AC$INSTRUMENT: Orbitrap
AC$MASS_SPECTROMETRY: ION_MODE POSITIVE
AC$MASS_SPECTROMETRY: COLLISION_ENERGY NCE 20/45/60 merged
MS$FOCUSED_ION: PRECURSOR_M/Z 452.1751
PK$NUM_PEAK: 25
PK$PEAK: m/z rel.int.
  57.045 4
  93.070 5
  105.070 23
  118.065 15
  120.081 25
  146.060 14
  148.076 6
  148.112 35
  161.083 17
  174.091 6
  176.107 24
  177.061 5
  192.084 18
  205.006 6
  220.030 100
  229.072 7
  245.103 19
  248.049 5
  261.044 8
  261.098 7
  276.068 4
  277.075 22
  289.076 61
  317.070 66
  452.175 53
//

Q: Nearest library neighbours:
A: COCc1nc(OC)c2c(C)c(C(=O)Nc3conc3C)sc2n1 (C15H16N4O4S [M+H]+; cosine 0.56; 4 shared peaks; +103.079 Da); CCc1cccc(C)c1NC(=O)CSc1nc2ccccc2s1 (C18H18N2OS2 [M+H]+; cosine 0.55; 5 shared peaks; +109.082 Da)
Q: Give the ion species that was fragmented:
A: [M+H]+
Q: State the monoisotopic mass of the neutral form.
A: 451.1678
Q: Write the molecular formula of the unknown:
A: C23H25N5O3S
Q: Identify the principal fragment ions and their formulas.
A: 317.070 C14H13N4O3S+, 289.076 C13H13N4O2S+, 277.075 C12H13N4O2S+, 245.103 C12H13N4O2+, 176.107 C11H14NO+, 148.112 C10H14N+, 120.081 C8H10N+, 105.070 C8H9+
Q: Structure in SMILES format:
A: CCN(C(=O)CSc1nc2cc(OC)c(OC)cc2c2nc(C)nn12)c1cccc(C)c1
